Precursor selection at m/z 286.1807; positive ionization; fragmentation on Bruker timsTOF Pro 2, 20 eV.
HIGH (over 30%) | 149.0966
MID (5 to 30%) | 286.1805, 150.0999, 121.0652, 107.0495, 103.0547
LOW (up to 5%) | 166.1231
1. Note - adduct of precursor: [M+H]+
2. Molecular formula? C18H23NO2
3. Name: 2-phenyl-2-({[3-(propan-2-yloxy)phenyl]methyl}amino)ethan-1-ol
4. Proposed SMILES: CC(C)Oc1cccc(CNC(CO)c2ccccc2)c1
